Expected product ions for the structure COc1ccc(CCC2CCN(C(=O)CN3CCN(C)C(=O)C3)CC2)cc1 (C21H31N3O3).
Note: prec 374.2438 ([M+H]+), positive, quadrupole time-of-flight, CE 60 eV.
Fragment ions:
- BIG PEAKS (>30%): 99.092
- MID-SIZE PEAKS (5-30%): 232.170,127.088,121.065,120.045,70.066
- SMALL PEAKS (<5%): 84.069,72.081
Collision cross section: 194.9
